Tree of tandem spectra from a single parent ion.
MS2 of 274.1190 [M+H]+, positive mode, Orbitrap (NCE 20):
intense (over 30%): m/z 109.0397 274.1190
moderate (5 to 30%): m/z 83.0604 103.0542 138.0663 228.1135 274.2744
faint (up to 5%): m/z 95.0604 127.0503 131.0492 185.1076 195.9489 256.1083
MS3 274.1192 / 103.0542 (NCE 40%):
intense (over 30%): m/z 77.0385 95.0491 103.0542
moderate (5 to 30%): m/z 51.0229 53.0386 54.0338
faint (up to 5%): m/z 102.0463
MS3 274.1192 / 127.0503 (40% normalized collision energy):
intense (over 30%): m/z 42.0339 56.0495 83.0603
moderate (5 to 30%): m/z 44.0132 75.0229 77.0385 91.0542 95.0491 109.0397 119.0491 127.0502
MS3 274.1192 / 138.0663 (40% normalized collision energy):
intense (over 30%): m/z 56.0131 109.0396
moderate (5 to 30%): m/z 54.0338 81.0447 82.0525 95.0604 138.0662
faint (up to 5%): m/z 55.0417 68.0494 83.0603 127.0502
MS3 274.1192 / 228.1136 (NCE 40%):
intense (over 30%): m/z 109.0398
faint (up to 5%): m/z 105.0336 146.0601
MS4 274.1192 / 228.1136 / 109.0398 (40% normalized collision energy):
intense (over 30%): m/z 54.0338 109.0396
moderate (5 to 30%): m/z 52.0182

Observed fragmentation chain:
C14H16N3O3+, minus C6H9N3O3 gives C8H7+
C14H16N3O3+, minus C8H8O2 gives C6H8N3O+
C14H16N3O3+, minus CH2O2 gives C13H14N3O+, minus C8H9N gives C5H5N2O+
FORMULA	C14H15N3O3
SMILES	Cn1nccc1C(=O)NCC(C(=O)O)c1ccccc1
